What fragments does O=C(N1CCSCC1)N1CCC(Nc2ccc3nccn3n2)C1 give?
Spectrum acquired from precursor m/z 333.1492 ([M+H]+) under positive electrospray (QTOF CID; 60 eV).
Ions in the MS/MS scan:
135.0671 999
161.0463 916
120.0569 915
173.0829 785
202.0738 716
174.0809 578
130.0327 372
161.0832 353
134.0617 338
147.0683 330
159.0669 250
230.1048 237
87.0266 193
108.0562 182
107.0608 170
96.0448 161
119.0477 130
106.0531 124
93.0450 113
146.0722 112
CCS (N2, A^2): 184.8
